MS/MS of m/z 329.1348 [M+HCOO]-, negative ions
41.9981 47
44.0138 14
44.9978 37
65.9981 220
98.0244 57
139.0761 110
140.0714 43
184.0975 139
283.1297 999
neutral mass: 284.1372
candidate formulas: C16H25ClS (+0.2 ppm), C13H20N2O5 (-2.2 ppm), C14H21FN2OS (+2.6 ppm), C12H26FO2PS (-3.2 ppm); 11 CHNOPSFCl formulas within 5 ppm
formula: C13H20N2O5
precursor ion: C14H21N2O7-
smiles: COc1cc(C(=O)NC(CCO)C2CCOCC2)on1
instrument: Orbitrap ID-X
collision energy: 20% (normalized)
